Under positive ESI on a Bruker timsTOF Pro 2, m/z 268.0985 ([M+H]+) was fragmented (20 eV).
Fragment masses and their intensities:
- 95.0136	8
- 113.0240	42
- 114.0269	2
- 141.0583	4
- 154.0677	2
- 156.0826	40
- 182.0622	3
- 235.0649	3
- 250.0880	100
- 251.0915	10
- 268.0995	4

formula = C13H14FNO4
smiles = COc1ccc(N(C)C(=O)C2(C(=O)O)CC2)cc1F
